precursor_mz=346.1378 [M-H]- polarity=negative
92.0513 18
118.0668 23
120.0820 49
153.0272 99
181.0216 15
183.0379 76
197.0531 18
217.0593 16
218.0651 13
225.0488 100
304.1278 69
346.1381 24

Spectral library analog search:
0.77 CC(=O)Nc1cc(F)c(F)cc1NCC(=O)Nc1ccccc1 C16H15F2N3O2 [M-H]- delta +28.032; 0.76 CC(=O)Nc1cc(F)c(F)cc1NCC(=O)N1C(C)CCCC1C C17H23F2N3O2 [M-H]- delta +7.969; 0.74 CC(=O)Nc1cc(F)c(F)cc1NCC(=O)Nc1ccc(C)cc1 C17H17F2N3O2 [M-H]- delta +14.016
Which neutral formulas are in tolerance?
C18H19F2N3O2 (+1.6 ppm), C12H21N5O7 (+2.8 ppm), C10H18FN9O4 (-4.3 ppm); 61 CHNOPSFCl formulas within 10 ppm
Formula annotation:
C18H19F2N3O2
Proposed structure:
CCN(C(=O)CNc1cc(F)c(F)cc1NC(C)=O)c1ccccc1
Instrument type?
Bruker timsTOF Pro 2
Which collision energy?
stepped 20/40/60 eV
CCS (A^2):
173.7
